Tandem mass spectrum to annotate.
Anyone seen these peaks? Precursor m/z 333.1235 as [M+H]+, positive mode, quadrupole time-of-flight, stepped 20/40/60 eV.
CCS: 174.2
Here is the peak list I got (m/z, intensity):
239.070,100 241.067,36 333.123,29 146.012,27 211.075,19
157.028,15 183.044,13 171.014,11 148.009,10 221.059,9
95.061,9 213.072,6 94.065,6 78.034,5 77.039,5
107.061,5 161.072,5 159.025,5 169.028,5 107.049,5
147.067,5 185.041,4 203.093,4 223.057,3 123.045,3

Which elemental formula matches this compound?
C15H17ClN6O
What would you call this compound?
1-(6-amino-5-chloropyrimidin-4-yl)-N-(pyridin-2-yl)piperidine-3-carboxamide
Canonical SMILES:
c1ccc(NC(=O)C2CCCN(c3ncnc(N)c3Cl)C2)nc1
